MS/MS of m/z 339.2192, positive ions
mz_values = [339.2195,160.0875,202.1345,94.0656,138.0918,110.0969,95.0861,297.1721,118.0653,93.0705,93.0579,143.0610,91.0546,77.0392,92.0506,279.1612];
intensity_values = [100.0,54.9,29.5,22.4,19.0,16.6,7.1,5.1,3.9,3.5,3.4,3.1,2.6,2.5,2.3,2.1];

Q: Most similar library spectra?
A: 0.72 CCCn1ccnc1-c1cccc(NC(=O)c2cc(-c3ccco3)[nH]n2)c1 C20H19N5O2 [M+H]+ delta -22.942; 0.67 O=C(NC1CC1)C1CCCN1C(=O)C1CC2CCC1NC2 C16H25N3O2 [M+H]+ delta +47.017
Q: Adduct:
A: [M+H]+
Q: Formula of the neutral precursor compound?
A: C20H26N4O
Q: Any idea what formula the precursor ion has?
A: C20H27N4O+
Q: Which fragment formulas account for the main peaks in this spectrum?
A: 297.1721 C17H21N4O+; 202.1345 C12H16N3+; 160.0875 C9H10N3+; 138.0918 C8H12NO+; 118.0653 C8H8N+; 110.0969 C7H12N+; 95.0861 C7H11+; 94.0656 C6H8N+
Q: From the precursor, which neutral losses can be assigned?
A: C3H6 (propene) to 297.1721
Q: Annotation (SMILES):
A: CC(C)n1nc(-c2ccccc2)cc1NC(=O)C1CC2CCC1NC2
Q: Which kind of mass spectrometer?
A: Bruker timsTOF Pro 2
Q: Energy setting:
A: stepped 20/40/60 eV
